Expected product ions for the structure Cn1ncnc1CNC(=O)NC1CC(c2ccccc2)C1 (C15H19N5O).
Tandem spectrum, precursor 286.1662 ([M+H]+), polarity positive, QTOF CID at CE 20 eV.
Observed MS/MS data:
m/z: 84.0561 96.0561 113.0827 131.0859 139.0620
RA: 101 115 999 43 173
ion: [C3H6N3+] [C4H6N3+] [C4H9N4+] [C10H11+] [C5H7N4O+]
